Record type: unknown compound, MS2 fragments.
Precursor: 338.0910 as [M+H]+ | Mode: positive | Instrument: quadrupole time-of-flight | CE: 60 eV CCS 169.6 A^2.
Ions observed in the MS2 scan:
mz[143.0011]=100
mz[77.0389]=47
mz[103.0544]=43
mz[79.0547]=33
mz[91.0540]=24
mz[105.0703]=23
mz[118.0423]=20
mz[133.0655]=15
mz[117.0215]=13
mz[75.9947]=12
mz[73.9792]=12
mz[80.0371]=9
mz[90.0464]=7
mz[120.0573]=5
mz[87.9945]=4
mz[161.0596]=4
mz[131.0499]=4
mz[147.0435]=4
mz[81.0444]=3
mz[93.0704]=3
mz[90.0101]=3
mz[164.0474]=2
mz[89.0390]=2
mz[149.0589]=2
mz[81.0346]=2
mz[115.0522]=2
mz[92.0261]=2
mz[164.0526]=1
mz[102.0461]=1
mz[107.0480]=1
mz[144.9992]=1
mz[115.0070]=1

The [M+H]+ assignment implies a neutral mass of 338.0910 - 1.0073 = 337.0837 Da.
Accurate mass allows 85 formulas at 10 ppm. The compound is C15H16ClN3O4 (+2.3 ppm, 9 rings plus double bonds).
Taking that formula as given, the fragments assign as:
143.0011 C5H4ClN2O+, loss of C10H13NO3
133.0655 C9H9O+, loss of C6H8ClN3O3
105.0703 C8H9+, loss of C7H8ClN3O4
103.0544 C8H7+, loss of C7H10ClN3O4
91.0540 C7H7+, loss of C8H10ClN3O4; benzyl/tropylium
79.0547 C6H7+, loss of C9H10ClN3O4
77.0389 C6H5+, loss of C9H12ClN3O4; phenyl
Candidate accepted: N(CCc1ccc(C(=O)O)cc1OC)C(=O)c1c(Cl)cnn1C, C15H16ClN3O4.
